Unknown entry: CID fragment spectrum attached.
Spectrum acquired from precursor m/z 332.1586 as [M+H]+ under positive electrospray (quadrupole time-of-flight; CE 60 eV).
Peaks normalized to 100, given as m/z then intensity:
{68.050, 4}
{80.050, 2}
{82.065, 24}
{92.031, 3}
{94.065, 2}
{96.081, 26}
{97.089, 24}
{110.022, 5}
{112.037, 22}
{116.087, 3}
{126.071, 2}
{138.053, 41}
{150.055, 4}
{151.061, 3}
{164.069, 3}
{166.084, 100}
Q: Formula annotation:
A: C15H20F3N3O2
Q: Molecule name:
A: 2-cyclobutyl-N-[1-methyl-6-(trifluoromethyl)piperidin-3-yl]-1,3-oxazole-4-carboxamide
Q: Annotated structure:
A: CN1CC(NC(=O)c2coc(C3CCC3)n2)CCC1C(F)(F)F
